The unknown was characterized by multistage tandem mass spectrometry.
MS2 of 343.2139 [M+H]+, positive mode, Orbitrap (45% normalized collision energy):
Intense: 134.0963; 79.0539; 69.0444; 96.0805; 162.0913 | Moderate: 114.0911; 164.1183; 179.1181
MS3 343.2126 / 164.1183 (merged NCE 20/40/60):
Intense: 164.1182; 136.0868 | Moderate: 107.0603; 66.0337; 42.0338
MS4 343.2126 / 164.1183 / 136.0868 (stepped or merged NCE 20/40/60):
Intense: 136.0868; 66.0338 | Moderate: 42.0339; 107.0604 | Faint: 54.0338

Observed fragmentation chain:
C19H27N4O2+, minus C10H13NO2 gives C9H14N3+, minus C2H4 gives C7H10N3+
- Best-fit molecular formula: C19H26N4O2
- Please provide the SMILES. Cc1cc(CCC(=O)NC2CC(Cn3cccn3)CC2O)cc(C)n1
